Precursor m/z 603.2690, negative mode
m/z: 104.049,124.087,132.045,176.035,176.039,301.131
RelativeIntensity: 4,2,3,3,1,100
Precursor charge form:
[2M-H]-
Chemical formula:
C15H18N4O3
Fragment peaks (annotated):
301.131 C15H17N4O3-, 176.035 C9H6NO3-, 132.045 C8H6NO-, 104.049 C7H6N-
Proposed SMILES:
Cc1nn(C)c(C)c1NC(=O)NCc1cccc(C(=O)O)c1
Known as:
3-({[(1,3,5-trimethyl-1H-pyrazol-4-yl)carbamoyl]amino}methyl)benzoic acid
Instrument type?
Bruker timsTOF Pro 2
CE:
20/40/60 eV combined
CCS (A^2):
242.4
